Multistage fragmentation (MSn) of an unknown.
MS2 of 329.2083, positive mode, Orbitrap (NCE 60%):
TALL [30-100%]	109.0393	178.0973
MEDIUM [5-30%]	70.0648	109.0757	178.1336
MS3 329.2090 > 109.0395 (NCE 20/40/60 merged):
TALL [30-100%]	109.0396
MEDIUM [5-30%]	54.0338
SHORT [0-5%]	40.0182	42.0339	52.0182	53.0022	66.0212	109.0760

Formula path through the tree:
C17H25N6O+ -(C12H20N4)-> C5H5N2O+
Question: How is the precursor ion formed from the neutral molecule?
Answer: [M+H]+
Question: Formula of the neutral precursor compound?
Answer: C17H24N6O
Question: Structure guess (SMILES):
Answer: O=C(c1ccnn1C)N1CCN(c2cc(C)nc(C(C)C)n2)CC1
